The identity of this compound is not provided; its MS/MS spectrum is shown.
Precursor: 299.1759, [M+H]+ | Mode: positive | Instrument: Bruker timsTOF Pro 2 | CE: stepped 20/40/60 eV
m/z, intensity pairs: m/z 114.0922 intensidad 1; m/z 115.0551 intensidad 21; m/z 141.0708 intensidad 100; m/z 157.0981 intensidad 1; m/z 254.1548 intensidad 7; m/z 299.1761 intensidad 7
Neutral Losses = CH3NO (formamide (or NH3 + CO)) to 254.1548
Formula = C18H22N2O2
Smiles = COCC1(C(N)=O)CCCN1Cc1ccc2ccccc2c1
